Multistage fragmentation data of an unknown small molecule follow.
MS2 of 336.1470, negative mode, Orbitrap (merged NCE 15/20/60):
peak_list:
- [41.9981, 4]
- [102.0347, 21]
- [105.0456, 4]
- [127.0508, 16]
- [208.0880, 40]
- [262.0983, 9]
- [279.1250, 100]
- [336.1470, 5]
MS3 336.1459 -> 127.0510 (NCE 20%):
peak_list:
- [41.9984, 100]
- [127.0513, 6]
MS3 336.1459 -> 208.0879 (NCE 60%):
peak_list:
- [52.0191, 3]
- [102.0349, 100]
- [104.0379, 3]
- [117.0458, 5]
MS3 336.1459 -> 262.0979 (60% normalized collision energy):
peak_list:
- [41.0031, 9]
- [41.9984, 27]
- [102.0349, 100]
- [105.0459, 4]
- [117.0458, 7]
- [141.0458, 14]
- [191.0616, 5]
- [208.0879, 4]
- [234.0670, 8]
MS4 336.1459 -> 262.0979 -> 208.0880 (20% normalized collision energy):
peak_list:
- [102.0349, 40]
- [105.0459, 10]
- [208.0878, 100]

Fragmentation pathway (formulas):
C18H18N5O2- -(C13H11N3)-> C5H7N2O2-
C18H18N5O2- -(C5H8N2O2)-> C13H10N3-
C18H18N5O2- -(C2H6N2O)-> C16H12N3O- -(C3H2O)-> C13H10N3-
{"adduct": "[M-H]-", "formula": "C18H19N5O2", "smiles": "CNC(=O)NCCC(=O)Nc1ccc(-n2ncc3ccccc32)cc1"}
